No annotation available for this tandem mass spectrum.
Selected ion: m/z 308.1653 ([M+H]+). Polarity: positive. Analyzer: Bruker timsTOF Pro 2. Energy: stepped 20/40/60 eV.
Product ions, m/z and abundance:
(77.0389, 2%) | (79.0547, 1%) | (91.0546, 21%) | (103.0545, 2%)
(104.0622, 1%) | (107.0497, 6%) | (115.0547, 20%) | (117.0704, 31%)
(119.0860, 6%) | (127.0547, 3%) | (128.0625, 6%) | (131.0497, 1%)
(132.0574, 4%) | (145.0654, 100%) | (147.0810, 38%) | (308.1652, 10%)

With [M+H]+ as the ion type, we get M = 308.1653 - 1.0073 = 307.1580.
At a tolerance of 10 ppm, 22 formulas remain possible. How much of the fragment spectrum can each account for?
C17H22FNO3 -1.1 ppm, 100%
C20H21NO2 +2.6 ppm, 100%
C13H18FN7O +7.6 ppm, 100%
C17H25NO2S -8.4 ppm, 100%
Candidate C20H21NO2 preferred (+2.6 ppm, RDBE 11); candidates such as C17H22FNO3 achieve the same coverage only with more heteroatom kinds.
Taking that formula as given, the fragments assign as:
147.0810 C10H11O+, loss of C10H11NO
145.0654 C10H9O+, loss of C10H13NO
128.0625 C10H8+, loss of C10H14NO2
119.0860 C9H11+, loss of C11H11NO2
117.0704 C9H9+, loss of C11H13NO2
115.0547 C9H7+, loss of C11H15NO2
91.0546 C7H7+, loss of C13H15NO2; benzyl/tropylium
Final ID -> O=C(NCCc1ccc2c(c1)CCO2)c1cccc2c1CCC2 | C20H21NO2
